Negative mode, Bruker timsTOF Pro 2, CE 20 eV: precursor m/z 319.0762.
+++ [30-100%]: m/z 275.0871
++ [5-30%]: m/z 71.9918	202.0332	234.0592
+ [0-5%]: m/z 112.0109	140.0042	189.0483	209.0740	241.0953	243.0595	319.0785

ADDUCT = [M-H]-
FORMULA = C15H16N2O4S
NEUTRAL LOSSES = CO2 (carbon dioxide) to 275.0871
SMILES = C(=O)(O)c1csc(CNC(=O)C(C)(OC)c2ccccc2)n1
